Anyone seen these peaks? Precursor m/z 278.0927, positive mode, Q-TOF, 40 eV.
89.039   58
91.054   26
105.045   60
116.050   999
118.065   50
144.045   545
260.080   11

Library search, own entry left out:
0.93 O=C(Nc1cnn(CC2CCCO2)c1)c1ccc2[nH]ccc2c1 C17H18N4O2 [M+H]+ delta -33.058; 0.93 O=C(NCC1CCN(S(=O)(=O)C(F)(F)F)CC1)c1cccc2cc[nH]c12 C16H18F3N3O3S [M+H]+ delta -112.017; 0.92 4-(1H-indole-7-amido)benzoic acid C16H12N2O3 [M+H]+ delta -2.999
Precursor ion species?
[M+H]+
Give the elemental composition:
C16H11N3O2
Inferred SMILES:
N#Cc1ccc(O)c(NC(=O)c2cccc3cc[nH]c23)c1
Title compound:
N-(5-cyano-2-hydroxyphenyl)-1H-indole-7-carboxamide
